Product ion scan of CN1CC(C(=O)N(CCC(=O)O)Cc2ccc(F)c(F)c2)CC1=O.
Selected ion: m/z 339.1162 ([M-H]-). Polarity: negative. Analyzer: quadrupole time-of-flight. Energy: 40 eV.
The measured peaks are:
      Peak m/z    rel_int [%]
-----------------------------
      224.0523            100
      267.0931             22
      113.0213             15
      126.0541             14
      112.0411             14
      168.0266             10
      196.0249              6
      210.0729              5
      197.0272              5
      196.0548              5
      223.0454              5
      124.0394              4
      268.1056              3
